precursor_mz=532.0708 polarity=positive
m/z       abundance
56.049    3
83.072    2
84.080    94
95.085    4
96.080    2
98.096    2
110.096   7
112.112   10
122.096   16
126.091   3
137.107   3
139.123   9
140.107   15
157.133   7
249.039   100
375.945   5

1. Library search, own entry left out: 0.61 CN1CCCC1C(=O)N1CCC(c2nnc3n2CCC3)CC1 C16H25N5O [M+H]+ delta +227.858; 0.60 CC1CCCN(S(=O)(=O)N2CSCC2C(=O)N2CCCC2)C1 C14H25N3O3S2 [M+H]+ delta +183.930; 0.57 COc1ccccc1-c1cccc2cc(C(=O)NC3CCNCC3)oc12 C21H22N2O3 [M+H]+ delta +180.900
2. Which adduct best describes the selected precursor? [M+H]+
3. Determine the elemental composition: C21H21F3IN3O2
4. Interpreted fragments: 249.039 C13H6F3NO+, 140.107 C8H14NO+, 122.096 C8H12N+, 112.112 C7H14N+, 84.080 C5H10N+
5. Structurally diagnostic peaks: 84.080 = tetrahydropyridinium (piperidine type)
6. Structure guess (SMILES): O=C(c1ccc(F)c(F)c1Nc1ccc(I)cc1F)N1CC(O)(C2CCCCN2)C1
7. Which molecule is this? Cobimetinib
8. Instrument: Orbitrap ID-X
9. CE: NCE 30
